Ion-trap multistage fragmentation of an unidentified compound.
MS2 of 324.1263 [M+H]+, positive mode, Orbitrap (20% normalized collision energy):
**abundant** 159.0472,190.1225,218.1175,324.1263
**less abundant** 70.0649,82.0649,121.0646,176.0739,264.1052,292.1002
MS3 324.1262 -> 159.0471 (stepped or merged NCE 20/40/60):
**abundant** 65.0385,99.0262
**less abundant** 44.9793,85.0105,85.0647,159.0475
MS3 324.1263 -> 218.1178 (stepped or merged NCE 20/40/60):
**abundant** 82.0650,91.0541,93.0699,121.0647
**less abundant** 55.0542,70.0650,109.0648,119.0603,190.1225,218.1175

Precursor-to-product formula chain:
C16H22NO4S+ -(C9H11NO2)-> C7H11O2S+
C16H22NO4S+ -(C3H6O2S)-> C13H16NO2+
Formula	C16H21NO4S
Smiles	C1C(SCC(=O)OC)CCN1C(=O)COc1ccc(C)cc1
